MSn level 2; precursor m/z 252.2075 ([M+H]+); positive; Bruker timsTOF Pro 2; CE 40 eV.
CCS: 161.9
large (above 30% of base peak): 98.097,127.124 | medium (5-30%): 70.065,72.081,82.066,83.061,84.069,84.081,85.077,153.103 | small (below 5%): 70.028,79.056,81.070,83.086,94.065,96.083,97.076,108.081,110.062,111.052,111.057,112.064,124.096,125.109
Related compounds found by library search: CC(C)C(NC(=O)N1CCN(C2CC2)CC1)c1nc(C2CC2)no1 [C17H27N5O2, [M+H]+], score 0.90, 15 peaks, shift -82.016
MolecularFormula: C14H25N3O
From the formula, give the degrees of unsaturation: 4
Functional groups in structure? tertiary amine; urea; piperazine
Write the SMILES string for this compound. CCC1(CNC(=O)N2CCN(C3CC3)CC2)CC1
